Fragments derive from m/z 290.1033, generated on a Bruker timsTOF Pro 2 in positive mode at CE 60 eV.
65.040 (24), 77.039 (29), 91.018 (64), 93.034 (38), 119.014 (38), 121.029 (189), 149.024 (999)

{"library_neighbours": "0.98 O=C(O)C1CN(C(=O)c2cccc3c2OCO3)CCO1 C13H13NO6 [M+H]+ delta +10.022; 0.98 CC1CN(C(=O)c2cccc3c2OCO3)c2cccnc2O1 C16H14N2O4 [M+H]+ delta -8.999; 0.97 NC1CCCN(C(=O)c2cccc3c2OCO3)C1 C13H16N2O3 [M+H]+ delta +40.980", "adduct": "[M+H]+", "candidate_formulas": "C10H16ClF4N3 (-3.0 ppm), C15H15NO5 (+3.5 ppm), C14H16N3O2P (-6.9 ppm); 33 CHNOPSFCl formulas within 10 ppm", "formula": "C15H15NO5", "fragments": "149.024 C8H5O3+; 121.029 C7H5O2+; 91.018 C6H3O+", "groups": "carboxylic acid; amide; benzene ring; pyrrolidine", "smiles": "O=C(O)C1CC2CCC1N2C(=O)c1cccc2c1OCO2"}
